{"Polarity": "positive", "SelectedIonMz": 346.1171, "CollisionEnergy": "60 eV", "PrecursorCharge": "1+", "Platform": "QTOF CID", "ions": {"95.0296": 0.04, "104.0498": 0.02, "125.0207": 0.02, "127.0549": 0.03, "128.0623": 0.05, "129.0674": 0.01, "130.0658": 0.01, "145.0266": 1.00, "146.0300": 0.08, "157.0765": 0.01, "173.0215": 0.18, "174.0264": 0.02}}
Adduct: [M+H]+
Formula: C18H14F3N3O
Smiles: Cc1n[nH]c(-c2ccccc2)c1NC(=O)c1cccc(C(F)(F)F)c1
